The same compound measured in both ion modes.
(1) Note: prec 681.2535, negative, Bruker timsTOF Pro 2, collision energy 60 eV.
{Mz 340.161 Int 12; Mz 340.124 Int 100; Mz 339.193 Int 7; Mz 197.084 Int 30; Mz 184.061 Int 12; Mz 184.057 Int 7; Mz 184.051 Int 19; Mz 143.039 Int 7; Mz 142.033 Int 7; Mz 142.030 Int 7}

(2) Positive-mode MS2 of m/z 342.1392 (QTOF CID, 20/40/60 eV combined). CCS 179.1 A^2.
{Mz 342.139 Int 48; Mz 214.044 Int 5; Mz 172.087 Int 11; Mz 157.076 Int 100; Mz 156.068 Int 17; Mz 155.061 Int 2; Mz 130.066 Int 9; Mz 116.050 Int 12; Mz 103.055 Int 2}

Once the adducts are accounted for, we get 341.1304 from 681.2535 as [2M-H]-, 341.1319 from 342.1392 as [M+H]+.
Which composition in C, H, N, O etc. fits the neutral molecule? C17H19N5OS
Assign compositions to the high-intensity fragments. from the [2M-H]- precursor, 340.124 C17H18N5OS-
Which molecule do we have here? N-{[2-(1H-imidazol-2-yl)phenyl]methyl}-3-(oxan-4-yl)-1,2,4-thiadiazol-5-amine
In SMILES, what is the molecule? c1ccc(-c2ncc[nH]2)c(CNc2nc(C3CCOCC3)ns2)c1
